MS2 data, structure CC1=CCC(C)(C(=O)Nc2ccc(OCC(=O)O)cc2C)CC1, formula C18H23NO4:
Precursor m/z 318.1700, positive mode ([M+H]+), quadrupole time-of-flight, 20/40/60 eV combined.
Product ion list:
| ProductMz | Height |
| :--- | :--- |
| 67.0549 | 0.04 |
| 81.0703 | 0.05 |
| 93.0578 | 0.16 |
| 109.1016 | 0.34 |
| 111.1174 | 0.05 |
| 121.0526 | 0.06 |
| 122.0604 | 0.11 |
| 134.0604 | 0.02 |
| 180.0660 | 0.46 |
| 208.0609 | 0.05 |
| 250.1078 | 0.03 |
| 318.1707 | 1.00 |
Collision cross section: 179.2
